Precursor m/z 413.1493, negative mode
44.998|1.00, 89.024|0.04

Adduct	[M+HCOO]-
Formula	C16H24N4O4S
Smiles	CS(=O)(=O)N1CCC(C(=O)N2CCCC(Oc3cnccn3)C2)CC1
Instrument	Orbitrap ID-X
Collision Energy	NCE 20%
